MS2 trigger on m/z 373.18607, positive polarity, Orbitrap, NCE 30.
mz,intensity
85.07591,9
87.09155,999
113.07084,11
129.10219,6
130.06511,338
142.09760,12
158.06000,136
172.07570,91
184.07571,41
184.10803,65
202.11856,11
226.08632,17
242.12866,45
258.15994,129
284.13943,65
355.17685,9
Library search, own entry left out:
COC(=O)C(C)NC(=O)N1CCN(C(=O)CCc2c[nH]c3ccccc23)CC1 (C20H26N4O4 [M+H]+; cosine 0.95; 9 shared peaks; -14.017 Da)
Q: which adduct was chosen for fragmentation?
[M+H]+
Which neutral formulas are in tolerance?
C15H28F3N2O3P (-0.5 ppm), C19H24N4O4 (-2.6 ppm), C16H33FO4S2 (-4.4 ppm), C15H20N10O2 (+4.6 ppm); 34 CHNOPSFCl formulas within 5 ppm
Elemental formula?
C19H24N4O4
Ion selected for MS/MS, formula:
C19H25N4O4+
Annotate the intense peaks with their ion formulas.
258.15994 C15H20N3O+; 130.06511 C9H8N+; 87.09155 C4H11N2+
Suggested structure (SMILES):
O=C(O)CCNC(=O)N1CCN(C(=O)CCc2c[nH]c3ccccc23)CC1
